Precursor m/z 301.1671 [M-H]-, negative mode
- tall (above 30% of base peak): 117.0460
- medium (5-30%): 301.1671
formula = C16H22N4O2
name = N-{[4-(methoxymethyl)piperidin-4-yl]methyl}-1H-pyrrolo[2,3-b]pyridine-3-carboxamide
smiles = COCC1(CNC(=O)c2c[nH]c3ncccc23)CCNCC1
instrument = Orbitrap ID-X, MSn scans merged into one pseudo-MS2
collision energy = NCE 20/40/45/60 merged
